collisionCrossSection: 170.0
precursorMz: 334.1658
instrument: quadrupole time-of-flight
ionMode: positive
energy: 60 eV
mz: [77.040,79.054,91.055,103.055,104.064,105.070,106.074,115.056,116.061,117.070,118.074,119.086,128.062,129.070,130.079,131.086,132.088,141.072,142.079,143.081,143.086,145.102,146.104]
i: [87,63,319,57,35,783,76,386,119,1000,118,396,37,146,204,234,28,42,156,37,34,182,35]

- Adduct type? [M+H]+
- State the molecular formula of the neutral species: C18H23NO5
- Product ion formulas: 145.102 C11H13+, 131.086 C10H11+, 130.079 C10H10+, 119.086 C9H11+, 117.070 C9H9+, 115.056 C9H7+, 105.070 C8H9+, 91.055 C7H7+
- Which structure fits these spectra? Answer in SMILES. C1CC(C(=O)N2CCOC(C(=O)O)C2)(c2ccc(C)cc2)CCO1
